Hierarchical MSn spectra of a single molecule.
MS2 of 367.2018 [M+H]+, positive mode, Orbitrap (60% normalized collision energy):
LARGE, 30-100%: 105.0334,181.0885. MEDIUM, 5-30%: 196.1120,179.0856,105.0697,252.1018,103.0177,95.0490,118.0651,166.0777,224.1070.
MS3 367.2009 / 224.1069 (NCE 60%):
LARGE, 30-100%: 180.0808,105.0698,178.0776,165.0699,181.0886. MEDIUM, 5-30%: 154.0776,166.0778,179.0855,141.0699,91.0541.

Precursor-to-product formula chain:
C22H27N2O3+, minus C7H13NO2 gives C15H14NO+
Give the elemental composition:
C22H26N2O3
Proposed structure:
O=C(c1ccc(C(=O)NCc2cccc(C)c2)cc1)N1CCC(COC)C1
Name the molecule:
4-[3-(methoxymethyl)pyrrolidine-1-carbonyl]-N-[(3-methylphenyl)methyl]benzamide
